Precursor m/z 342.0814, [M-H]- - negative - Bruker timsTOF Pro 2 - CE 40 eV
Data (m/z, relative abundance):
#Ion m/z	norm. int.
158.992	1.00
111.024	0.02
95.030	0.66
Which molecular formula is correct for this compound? C15H18FNO5S. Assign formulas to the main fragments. 158.992 C6H4FO2S-, 95.030 C6H4F-. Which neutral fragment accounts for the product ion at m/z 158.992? C9H13NO3. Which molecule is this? 1-[3-(4-fluorobenzenesulfonyl)butanoyl]pyrrolidine-3-carboxylic acid. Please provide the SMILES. O=S(=O)(c1ccc(F)cc1)C(C)CC(=O)N1CCC(C(=O)O)C1.
